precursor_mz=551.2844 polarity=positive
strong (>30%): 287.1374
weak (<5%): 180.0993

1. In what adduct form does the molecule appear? [2M+Na]+
2. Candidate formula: C14H20N2O3
3. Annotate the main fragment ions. 287.1374 C14H20N2NaO3+
4. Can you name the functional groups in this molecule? amide, morpholine
5. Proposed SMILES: [nH]1ccc(C)c1C(=O)N1CCOC2(CCCOC2)C1
6. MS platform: Bruker timsTOF Pro 2
7. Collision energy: 40 eV
8. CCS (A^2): 226.3
